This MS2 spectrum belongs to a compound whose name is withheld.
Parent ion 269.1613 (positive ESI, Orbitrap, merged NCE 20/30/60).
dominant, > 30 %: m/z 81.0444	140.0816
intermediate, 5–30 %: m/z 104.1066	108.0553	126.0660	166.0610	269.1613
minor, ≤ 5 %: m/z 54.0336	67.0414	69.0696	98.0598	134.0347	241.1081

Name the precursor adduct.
[M+H]+
Monoisotopic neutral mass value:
268.1535
Anyone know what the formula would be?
C12H20N4O3
Calculate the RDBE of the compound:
5
Functional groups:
alcohol, methoxy, urea, pyrimidine
Structure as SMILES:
COCc1ccnc(NC(=O)NC(CO)C(C)C)n1
